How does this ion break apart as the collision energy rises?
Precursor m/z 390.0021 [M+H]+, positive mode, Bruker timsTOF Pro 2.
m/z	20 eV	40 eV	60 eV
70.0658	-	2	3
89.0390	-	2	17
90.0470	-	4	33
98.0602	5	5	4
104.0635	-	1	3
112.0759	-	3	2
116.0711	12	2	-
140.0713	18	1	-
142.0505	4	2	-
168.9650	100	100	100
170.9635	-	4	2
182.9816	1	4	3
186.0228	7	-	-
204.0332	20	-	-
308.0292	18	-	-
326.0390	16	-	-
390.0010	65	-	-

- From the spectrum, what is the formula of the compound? C14H16BrNO5S
- Suggested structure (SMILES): O=C(O)C1CCN(C(=O)CS(=O)(=O)Cc2cccc(Br)c2)C1
